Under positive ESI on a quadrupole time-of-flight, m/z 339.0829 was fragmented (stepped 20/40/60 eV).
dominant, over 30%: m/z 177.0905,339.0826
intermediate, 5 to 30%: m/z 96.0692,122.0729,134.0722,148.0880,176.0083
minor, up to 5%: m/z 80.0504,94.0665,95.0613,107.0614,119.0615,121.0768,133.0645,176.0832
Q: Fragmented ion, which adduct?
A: [M+H]+
Q: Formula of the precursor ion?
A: C15H14ClF2N4O+
Q: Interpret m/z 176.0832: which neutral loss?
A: C6H4ClF2N
Q: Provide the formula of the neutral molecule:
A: C15H13ClF2N4O
Q: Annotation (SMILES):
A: Cc1c(-c2cc(CNc3c(F)cc(Cl)cc3F)on2)cnn1C
